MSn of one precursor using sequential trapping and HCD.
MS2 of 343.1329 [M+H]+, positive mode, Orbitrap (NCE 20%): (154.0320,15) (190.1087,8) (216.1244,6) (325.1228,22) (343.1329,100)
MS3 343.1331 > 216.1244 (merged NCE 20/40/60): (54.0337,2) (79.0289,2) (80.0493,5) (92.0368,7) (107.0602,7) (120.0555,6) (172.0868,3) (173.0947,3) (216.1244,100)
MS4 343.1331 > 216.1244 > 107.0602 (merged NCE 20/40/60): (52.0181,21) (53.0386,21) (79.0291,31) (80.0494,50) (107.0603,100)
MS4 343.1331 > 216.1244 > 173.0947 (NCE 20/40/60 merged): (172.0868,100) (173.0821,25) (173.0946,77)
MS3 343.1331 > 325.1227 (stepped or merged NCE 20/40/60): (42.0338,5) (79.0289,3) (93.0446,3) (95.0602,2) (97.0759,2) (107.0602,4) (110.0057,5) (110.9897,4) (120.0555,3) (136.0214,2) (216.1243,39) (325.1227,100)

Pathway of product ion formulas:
C16H19N6OS+ -(C5H5NOS)-> C11H14N5+ -(C5H7N3)-> C6H7N2+
C16H19N6OS+ -(C5H5NOS)-> C11H14N5+ -(CH3N2)-> C10H11N3+
C16H19N6OS+ -(H2O)-> C16H17N6S+
Top-ranked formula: C16H18N6OS
Structure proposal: Cc1cc(C)n(-c2ccc(NCCNC(=O)c3cccs3)nn2)n1
